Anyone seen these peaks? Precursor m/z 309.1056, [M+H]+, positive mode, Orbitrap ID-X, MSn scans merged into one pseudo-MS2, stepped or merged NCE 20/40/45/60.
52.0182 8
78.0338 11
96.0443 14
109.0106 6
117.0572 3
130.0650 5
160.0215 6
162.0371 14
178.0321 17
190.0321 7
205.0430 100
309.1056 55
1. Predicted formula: C18H16N2OS
2. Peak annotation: 205.0430 C10H9N2OS+; 162.0371 C9H8NS+; 78.0338 C5H4N+
3. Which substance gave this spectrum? N-(1-PHENYLETHYL)-6-(THIOPHEN-2-YL)PYRIDINE-3-CARBOXAMIDE
4. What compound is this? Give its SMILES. CC(NC(=O)c1ccc(-c2cccs2)nc1)c1ccccc1
